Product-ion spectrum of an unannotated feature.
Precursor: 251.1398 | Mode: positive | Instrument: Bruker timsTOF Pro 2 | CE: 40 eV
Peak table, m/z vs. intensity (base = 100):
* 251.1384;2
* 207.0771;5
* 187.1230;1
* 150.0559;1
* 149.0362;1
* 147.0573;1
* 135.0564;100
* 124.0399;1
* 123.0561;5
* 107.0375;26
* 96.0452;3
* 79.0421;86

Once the [M+H]+ adduct is accounted for, M = 251.1398 - 1.0073 = 250.1325 Da.
10 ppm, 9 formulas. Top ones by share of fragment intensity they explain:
C13H18N2O3 +3.1 ppm, 100%
C11H20F2N2S +4.0 ppm, 39%
C11H15FN6 -6.8 ppm, 38%
C7H19N6O2P +7.2 ppm, 53%
m/z 187.1230 is explained by C13H18N2O3 as C12H15N2+; no subformula of C7H19N6O2P matches it.
Highest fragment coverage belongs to C13H18N2O3, which deviates by +3.1 ppm and has RDBE 6.
Assigned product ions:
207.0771 C10H11N2O3+, loss of C3H8
135.0564 C7H7N2O+, loss of C6H12O2
123.0561 C6H7N2O+, loss of C7H12O2
107.0375 C6H5NO+, loss of C7H14NO2
79.0421 C5H5N+, loss of C8H14NO3
Rough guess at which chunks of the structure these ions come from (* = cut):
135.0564 *CNC(=O)c1ccncc1
123.0561 *NC(=O)c1ccncc1
107.0375 *C(=O)c1ccncc1
79.0421 *c1ccncc1
With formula C13H18N2O3, the structure that explains the spectrum is CCC(CC)(CNC(=O)c1ccncc1)C(=O)O.
